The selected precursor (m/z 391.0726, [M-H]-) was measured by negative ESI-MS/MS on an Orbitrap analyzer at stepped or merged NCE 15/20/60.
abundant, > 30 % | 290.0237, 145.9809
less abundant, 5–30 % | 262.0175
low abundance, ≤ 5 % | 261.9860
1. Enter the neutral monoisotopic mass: 392.0800
2. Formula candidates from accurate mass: C16H14ClFN6O3 (-0.3 ppm), C12H23F2N2O4PS2 (-1.6 ppm), C21H16ClF3O2 (+2.0 ppm), C18H23Cl2FO2S (+4.8 ppm); 106 CHNOPSFCl formulas within 5 ppm
3. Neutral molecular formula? C16H14ClFN6O3
4. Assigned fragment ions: 145.9809 C5H2ClFNO-
5. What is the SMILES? NC(CC(=O)O)Cn1nnc(-c2ccc(Oc3ncc(Cl)cc3F)cc2)n1
